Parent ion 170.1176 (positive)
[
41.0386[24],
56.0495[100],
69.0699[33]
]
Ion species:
[M+H]+
Anyone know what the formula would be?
C9H15NO2
Product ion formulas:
69.0699 C5H9+, 56.0495 C3H6N+, 41.0386 C3H5+
Degrees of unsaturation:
3
Elucidated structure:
O=C(O)C1CCN1C1CCCC1
Instrument:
Orbitrap ID-X
CE:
NCE 60%
